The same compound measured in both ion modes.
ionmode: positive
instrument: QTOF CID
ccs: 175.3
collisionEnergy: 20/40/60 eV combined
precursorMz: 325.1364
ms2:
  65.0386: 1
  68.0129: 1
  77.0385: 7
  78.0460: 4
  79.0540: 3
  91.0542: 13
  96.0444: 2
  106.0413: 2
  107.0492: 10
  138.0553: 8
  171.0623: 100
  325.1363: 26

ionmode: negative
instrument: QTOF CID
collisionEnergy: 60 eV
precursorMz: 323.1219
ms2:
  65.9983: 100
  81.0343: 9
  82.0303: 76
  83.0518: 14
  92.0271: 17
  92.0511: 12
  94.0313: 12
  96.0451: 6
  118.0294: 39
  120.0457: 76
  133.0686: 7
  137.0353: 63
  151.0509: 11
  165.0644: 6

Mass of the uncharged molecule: 324.1291 from 325.1364 as [M+H]+; 324.1292 from 323.1219 as [M-H]-.
FORMULA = C16H18F2N2O3
FRAGMENTS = from the [M-H]- precursor, 137.0353 C6H5N2O2-, 120.0457 C7H6NO-, 118.0294 C7H4NO-, 92.0271 C6H4O-, 82.0303 C4H4NO-
SMILES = CCc1noc(C)c1C(=O)NCc1cccc(OCC(F)F)c1
